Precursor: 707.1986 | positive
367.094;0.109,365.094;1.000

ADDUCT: [2M+Na]+
FORMULA: C15H19FN2O4S
FRAGMENTS: 365.094 C15H19FN2NaO4S+
INSTRUMENT: Bruker timsTOF Pro 2
COLLISION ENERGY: 20 eV
CCS: 247.9
